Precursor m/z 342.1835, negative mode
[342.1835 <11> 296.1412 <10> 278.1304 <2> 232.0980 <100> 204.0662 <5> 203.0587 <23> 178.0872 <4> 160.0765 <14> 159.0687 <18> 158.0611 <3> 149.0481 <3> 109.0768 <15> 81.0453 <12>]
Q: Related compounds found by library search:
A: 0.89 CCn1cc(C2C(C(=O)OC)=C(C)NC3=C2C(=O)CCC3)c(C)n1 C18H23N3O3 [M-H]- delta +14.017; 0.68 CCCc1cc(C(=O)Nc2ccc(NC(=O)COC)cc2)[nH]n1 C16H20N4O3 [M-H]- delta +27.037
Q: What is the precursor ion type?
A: [M-H]-
Q: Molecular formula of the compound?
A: C19H25N3O3
Q: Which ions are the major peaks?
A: 232.0980 C13H14NO3-, 203.0587 C11H9NO3-, 160.0765 C10H10NO-, 159.0687 C10H9NO-, 109.0768 C6H9N2-
Q: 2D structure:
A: CCOC(=O)C1=C(C)NC2=C(C(=O)CCC2)C1c1cnn(CC)c1C
Q: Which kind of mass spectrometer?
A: Orbitrap ID-X
Q: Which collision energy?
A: NCE 45
